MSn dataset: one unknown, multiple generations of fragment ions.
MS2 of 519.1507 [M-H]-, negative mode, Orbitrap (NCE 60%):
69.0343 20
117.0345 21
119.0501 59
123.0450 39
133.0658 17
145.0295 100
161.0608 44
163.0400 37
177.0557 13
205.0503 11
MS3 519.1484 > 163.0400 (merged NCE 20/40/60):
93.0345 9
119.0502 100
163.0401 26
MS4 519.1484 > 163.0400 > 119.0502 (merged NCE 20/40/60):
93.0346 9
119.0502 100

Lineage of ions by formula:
C25H27O12- -(C16H20O9)-> C9H7O3- -(CO2)-> C8H7O-
formula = C25H28O12
smiles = C1(O)C(O)C(COC(=O)C=Cc2ccc(O)cc2)OC(OC2OC=C(C(=O)O)C3CC(O)C(=C)C23)C1O
